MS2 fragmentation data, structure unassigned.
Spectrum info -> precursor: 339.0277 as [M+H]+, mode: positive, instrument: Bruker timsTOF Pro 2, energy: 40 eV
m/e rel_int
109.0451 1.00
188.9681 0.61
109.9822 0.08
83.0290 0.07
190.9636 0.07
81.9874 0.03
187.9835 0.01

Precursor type [M+H]+; M(neutral) = 339.0277 - 1.0073 = 338.0204 Da.
Formula: C14H11FN2O3S2, +2.7 ppm, RDBE 10 (one of 128 candidates at 10 ppm).
The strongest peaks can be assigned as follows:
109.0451 C7H6F+, loss of C7H6N2O3S2; fluorobenzyl
81.9874 C4H2S+, loss of C10H10FN2O3S
Fragment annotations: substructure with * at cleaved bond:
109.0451 *Cc1ccccc1F
81.9874 *c1csc(*)c1
Record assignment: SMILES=CS(=O)(=O)c1cc(-c2nc(Cc3ccccc3F)no2)cs1; formula=C14H11FN2O3S2
Isomers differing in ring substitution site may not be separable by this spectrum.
